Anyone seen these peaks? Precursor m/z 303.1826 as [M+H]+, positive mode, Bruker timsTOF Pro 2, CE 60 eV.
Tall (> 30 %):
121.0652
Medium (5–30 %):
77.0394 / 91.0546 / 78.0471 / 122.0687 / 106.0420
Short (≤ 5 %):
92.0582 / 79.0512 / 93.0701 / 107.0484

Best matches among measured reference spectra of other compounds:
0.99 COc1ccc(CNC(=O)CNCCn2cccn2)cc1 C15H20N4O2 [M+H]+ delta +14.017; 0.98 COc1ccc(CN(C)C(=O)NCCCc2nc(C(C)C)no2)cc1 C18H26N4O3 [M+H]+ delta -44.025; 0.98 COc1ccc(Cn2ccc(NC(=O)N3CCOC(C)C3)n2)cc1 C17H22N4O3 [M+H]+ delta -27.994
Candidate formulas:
C9H22N10S (+1.2 ppm), C16H22N4O2 (+3.5 ppm), C13H26N4O2S (-7.7 ppm), C13H23F5N2 (-9.3 ppm), C21H22N2 (-9.8 ppm); 18 CHNOPSFCl formulas within 10 ppm
Elemental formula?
C16H22N4O2
Parent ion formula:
C16H23N4O2+
Compound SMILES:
COc1ccc(CN2CCCN(c3nnc(C)o3)CC2)cc1
So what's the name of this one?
1-[(4-methoxyphenyl)methyl]-4-(5-methyl-1,3,4-oxadiazol-2-yl)-1,4-diazepane
